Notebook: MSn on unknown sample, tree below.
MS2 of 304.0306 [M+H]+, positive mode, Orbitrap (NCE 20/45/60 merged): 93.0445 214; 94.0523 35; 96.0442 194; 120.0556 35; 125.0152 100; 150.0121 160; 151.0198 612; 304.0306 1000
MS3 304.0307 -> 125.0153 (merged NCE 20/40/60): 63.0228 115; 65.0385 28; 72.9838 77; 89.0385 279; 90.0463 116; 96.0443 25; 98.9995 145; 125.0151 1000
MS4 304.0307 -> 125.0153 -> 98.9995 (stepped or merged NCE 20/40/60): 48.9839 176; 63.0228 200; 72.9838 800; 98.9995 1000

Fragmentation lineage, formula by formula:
C14H11ClN3OS+ -(C7H5N3OS)-> C7H6Cl+ -(C2H2)-> C5H4Cl+
What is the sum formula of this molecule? C14H10ClN3OS
Structure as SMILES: O=C(CSc1nnc2ccccn12)c1ccc(Cl)cc1
